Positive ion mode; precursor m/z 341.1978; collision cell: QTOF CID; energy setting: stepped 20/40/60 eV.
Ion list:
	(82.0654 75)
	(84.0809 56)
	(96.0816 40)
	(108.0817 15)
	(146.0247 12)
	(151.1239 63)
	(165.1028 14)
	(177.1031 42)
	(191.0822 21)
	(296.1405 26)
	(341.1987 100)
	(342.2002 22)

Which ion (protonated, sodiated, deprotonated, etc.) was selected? [M+H]+. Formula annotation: C19H24N4O2. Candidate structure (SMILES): C1(n2cccc2C(=O)Nc2cccc(C(=O)N(C)C)c2)CCNCC1.
